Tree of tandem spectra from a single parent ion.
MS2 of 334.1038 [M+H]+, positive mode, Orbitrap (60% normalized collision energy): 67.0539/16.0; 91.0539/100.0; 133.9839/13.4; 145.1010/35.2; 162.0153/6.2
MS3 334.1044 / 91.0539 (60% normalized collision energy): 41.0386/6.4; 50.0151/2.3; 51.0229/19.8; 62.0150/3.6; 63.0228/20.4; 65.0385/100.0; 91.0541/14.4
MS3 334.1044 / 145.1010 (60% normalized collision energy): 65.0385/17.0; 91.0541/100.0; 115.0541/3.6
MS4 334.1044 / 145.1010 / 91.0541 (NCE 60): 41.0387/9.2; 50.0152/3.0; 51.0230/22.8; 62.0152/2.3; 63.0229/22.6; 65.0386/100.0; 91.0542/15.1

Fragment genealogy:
C16H20N3OS2+, minus C9H13N3OS2 gives C7H7+
C16H20N3OS2+, minus C5H7N3OS2 gives C11H13+, minus C4H6 gives C7H7+
{"formula": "C16H19N3OS2", "smiles": "CCSc1nnc(NC(=O)C2(c3ccccc3)CCCC2)s1"}
